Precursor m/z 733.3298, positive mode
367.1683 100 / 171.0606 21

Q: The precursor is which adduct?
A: [2M+H]+
Q: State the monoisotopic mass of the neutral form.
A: 366.1616
Q: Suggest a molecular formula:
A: C16H20F2N6O2
Q: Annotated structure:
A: O=C(Cn1cnnn1)N1CCN(Cc2ccc(OCC(F)F)cc2)CC1
Q: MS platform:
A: Bruker timsTOF Pro 2
Q: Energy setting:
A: 20 eV
Q: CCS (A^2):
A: 256.2
